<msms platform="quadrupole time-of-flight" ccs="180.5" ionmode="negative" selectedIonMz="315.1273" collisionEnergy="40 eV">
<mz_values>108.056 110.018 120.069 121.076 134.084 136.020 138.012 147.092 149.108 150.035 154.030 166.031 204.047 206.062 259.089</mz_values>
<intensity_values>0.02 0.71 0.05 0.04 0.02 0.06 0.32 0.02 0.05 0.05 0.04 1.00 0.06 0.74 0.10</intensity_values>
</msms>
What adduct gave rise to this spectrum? [M-H]-. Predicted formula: C16H17FN4O2. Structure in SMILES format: O=C(c1ccc(O)c(F)c1)N1CCC(n2cc(C3CC3)nn2)C1.
